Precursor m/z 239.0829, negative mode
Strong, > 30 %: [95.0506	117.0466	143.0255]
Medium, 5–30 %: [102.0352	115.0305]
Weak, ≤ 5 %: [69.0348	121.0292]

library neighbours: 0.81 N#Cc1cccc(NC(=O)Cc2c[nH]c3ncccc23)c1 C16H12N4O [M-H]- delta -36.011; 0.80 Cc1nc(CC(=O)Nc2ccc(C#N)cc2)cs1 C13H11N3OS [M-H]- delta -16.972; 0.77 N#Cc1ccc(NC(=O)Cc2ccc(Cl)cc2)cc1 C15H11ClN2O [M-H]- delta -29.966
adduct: [M-H]-
candidate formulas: C14H12N2O2 (+1.2 ppm), C8H18Cl2N4 (-2.8 ppm), C6H16N4O4S (+4.0 ppm), C12H17O3P (-5.6 ppm); 16 CHNOPSFCl formulas within 10 ppm
formula: C14H12N2O2
fragments: 143.0255 C8H3N2O-; 117.0466 C7H5N2-; 115.0305 C7H3N2-; 102.0352 C7H4N-; 95.0506 C6H7O-
smiles: CCc1ccc(C(=O)Nc2ccc(C#N)cc2)o1
instrument: Bruker timsTOF Pro 2
collision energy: 40 eV
ccs: 158.8
